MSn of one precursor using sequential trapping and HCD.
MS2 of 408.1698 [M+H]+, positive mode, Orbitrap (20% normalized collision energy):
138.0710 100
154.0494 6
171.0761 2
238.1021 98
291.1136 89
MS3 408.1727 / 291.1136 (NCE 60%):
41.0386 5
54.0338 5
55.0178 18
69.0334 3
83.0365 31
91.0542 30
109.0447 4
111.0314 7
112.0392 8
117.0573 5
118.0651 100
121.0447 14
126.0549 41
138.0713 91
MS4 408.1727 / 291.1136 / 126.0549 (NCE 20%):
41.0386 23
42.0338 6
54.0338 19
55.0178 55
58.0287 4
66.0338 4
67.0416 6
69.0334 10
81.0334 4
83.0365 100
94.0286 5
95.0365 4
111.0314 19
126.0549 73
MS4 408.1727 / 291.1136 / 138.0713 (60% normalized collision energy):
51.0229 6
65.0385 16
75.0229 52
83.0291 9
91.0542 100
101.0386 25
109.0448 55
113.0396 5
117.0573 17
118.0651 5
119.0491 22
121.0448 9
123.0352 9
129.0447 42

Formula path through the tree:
C23H23FN3O3+, minus C8H7N gives C15H16FN2O3+, minus C9H8FNO gives C6H8NO2+
C23H23FN3O3+, minus C8H7N gives C15H16FN2O3+, minus C7H7NO3 gives C8H9FN+
Formula:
C23H22FN3O3
What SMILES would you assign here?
COc1cc(CCC(=O)NCC(c2ccc(F)cc2)c2c[nH]c3ccccc23)on1
